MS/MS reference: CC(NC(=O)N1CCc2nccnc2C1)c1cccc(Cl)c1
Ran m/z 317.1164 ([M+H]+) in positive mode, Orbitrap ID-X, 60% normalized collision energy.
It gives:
92.049, 0.060 <C6H6N+> / 93.044, 0.066 <C5H5N2+> / 95.049, 0.094 / 96.044, 0.074 <C5H6NO+> / 103.054, 1.000 <C8H7+> / 104.062, 0.045 <C8H8+> / 107.060, 0.161 <C6H7N2+> / 119.060, 0.629 <C7H7N2+> / 134.071, 0.187 <C7H8N3+> / 136.087, 0.044 <C7H10N3+> / 139.031, 0.549 <C8H8Cl+> / 162.066, 0.354 <C8H8N3O+>
